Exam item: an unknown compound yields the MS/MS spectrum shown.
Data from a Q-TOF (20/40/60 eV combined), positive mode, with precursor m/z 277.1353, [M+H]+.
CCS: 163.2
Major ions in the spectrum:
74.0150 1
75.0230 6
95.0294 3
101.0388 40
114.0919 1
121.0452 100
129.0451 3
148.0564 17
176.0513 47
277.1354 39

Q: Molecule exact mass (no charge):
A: 276.1274
Q: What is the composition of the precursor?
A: C15H18FN2O2+
Q: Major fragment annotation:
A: 176.0513 C10H7FNO+, 148.0564 C9H7FN+, 95.0294 C6H4F+, 75.0230 C6H3+
Q: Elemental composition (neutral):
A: C15H17FN2O2
Q: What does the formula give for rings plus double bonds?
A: 8
Q: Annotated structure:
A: CC1COCCN1Cc1coc(-c2ccc(F)cc2)n1
Q: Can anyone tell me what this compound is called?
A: 4-{[2-(4-fluorophenyl)-1,3-oxazol-4-yl]methyl}-3-methylmorpholine
